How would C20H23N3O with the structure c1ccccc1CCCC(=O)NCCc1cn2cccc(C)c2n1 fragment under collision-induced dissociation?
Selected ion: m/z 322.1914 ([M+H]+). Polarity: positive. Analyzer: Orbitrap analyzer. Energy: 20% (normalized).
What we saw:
Strong (over 30%): [322.1911]
Medium (5 to 30%): [159.0914]
Weak (up to 5%): [176.1181 223.0751]
